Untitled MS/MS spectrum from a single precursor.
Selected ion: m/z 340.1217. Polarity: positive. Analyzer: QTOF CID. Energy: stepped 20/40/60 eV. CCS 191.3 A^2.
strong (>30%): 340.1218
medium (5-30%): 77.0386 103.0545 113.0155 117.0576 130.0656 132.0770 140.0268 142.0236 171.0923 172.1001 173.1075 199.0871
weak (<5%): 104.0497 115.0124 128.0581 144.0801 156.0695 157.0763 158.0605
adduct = [M+H]+
formula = C19H18ClN3O
smiles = Cc1ccc(NC(=O)c2ccc(-n3nc(C)cc3C)cc2)c(Cl)c1
